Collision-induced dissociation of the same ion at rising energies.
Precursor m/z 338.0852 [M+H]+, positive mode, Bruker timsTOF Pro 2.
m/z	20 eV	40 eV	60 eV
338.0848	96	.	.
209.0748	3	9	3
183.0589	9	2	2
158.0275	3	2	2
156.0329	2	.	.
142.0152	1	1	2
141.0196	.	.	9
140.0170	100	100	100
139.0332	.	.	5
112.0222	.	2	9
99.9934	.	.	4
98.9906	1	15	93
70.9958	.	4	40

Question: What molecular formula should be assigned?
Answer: C14H16ClN5OS
Question: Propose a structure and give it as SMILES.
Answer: Cc1nc(C(=O)N2CCN(c3ncncc3Cl)CC2)c(C)s1
Question: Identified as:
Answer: 5-chloro-4-[4-(2,5-dimethyl-1,3-thiazole-4-carbonyl)piperazin-1-yl]pyrimidine
